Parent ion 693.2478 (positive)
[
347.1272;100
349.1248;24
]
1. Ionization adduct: [2M+H]+
2. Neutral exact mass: 346.1197
3. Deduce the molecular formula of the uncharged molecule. C17H19ClN4O2
4. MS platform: Bruker timsTOF Pro 2
5. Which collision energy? 20 eV
6. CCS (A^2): 253.1
